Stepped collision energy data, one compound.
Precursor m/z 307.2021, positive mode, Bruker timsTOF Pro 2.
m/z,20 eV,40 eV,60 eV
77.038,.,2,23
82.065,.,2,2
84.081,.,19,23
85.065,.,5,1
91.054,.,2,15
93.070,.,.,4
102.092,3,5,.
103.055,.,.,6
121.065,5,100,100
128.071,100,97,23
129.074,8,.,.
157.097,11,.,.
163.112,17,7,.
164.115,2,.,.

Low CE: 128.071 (C6H10NO2+) most intense. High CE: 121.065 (C8H9O+) most intense.
{"adduct": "[M+H]+", "formula": "C17H26N2O3", "smiles": "CCCOc1ccc(CNC(=O)N2CCCC2CO)c(C)c1"}
